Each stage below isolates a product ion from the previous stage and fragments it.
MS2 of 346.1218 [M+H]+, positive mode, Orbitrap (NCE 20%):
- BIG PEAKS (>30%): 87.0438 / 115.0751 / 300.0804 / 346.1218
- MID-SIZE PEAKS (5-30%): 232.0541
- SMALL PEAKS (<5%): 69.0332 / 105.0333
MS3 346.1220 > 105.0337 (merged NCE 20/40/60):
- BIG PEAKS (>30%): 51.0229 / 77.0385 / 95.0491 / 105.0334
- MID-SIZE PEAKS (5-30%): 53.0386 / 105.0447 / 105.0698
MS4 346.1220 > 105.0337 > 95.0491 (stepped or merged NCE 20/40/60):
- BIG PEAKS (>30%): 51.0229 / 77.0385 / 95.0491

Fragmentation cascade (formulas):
C17H20N3O3S+ -(C10H15N3O2S)-> C7H5O+
Q: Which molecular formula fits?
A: C17H19N3O3S
Q: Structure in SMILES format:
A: CCOC(=O)CCCSc1ccc(NC(=O)c2ccccc2)nn1
